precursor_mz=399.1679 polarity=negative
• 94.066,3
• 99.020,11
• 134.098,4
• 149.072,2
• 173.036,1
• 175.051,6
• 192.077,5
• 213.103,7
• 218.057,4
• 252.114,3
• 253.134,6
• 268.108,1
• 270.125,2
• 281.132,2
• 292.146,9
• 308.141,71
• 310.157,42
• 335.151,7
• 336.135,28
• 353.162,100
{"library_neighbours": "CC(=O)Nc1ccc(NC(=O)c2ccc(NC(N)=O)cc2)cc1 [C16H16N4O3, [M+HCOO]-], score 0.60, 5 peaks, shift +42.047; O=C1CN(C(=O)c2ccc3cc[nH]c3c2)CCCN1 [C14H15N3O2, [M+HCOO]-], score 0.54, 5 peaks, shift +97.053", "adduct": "[M+HCOO]-", "formula": "C19H22N4O3", "smiles": "Cc1cc(C(=O)Nc2cccc(C(=O)NCC(N)=O)c2)c(C)n1C1CC1", "instrument": "Bruker timsTOF Pro 2", "collision_energy": "40 eV", "ccs": "203.6"}
